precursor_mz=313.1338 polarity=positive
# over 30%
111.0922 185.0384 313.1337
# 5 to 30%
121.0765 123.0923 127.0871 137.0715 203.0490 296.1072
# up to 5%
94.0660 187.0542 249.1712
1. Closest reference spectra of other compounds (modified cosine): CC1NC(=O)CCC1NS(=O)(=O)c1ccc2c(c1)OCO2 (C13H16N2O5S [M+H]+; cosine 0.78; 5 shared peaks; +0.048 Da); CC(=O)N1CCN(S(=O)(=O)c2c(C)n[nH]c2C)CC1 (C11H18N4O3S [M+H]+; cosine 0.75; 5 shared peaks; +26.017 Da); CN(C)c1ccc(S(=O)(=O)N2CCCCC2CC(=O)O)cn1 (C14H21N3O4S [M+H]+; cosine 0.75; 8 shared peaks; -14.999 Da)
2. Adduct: [M+H]+
3. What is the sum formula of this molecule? C13H20N4O3S
4. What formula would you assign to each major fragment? 185.0384 C7H9N2O2S+; 121.0765 C7H9N2+; 111.0922 C6H11N2+
5. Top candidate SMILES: CN(C)c1ccc(S(=O)(=O)N2CCC(CC(N)=O)C2)cn1
6. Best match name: 2-(1-{[6-(dimethylamino)pyridin-3-yl]sulfonyl}pyrrolidin-3-yl)acetamide
7. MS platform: Bruker timsTOF Pro 2
8. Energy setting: 20 eV
9. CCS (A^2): 168.6
